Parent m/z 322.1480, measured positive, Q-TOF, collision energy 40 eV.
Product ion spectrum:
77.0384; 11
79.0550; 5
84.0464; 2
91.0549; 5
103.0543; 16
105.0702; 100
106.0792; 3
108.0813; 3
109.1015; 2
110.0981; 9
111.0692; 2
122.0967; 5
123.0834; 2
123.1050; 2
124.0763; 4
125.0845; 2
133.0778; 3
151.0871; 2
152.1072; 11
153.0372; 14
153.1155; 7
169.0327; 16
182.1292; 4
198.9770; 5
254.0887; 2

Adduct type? [M+H-H2O]+
Best-fit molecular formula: C17H25NO4S
Elucidated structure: c1cc(S(=O)(=O)N2CCOCC2C2CCCC2O)cc(C)c1C
